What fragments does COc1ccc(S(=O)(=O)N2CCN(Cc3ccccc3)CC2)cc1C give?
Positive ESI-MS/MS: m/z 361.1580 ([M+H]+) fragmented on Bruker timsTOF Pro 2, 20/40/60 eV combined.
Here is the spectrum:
<productMz>91.054 361.159 134.097 83.061 84.068 175.124 120.081 65.039 176.131</productMz>
<i>100 71 18 8 4 3 2 2 2</i>
<assignment>"C7H7+" "C19H25N2O3S+" "C9H12N+" "C4H7N2+" "C4H8N2+" "C11H15N2+" "C8H10N+" "C5H5+" "C11H16N2+"</assignment>
CCS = 187.2
